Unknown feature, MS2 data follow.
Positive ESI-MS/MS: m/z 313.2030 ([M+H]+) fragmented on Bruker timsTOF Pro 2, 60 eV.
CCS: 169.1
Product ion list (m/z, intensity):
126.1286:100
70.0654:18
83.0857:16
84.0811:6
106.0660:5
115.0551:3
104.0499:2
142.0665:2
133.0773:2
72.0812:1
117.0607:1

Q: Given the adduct [M+H]+, what is the neutral mass? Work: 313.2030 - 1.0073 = 312.1957 Da.
Against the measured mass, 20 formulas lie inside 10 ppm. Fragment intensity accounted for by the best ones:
C15H25FN4O2 -1.4 ppm, 86%
C18H24N4O +2.3 ppm, 89%
C11H21FN10 +7.2 ppm, 87%
Top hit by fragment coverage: C18H24N4O [+2.3 ppm, RDBE 9]
Consistent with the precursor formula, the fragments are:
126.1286 C8H16N+, loss of C10H9N3O
106.0660 C7H8N+, loss of C11H17N3O
84.0811 C5H10N+, loss of C13H15N3O
83.0857 C6H11+, loss of C12H14N4O
70.0654 C4H8N+, loss of C14H17N3O; pyrrolinium (proline/pyrrolidine immonium)
Substructures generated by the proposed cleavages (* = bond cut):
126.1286 *C(C)N1C(C)CCC1C
83.0857 *C(C)CCC(*)C
Thus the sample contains 2-(2,5-dimethylpyrrolidin-1-yl)-N-(3-phenyl-1H-pyrazol-4-yl)propanamide (C18H24N4O), drawn as CC1CCC(C)N1C(C)C(=O)Nc1c[nH]nc1-c1ccccc1.
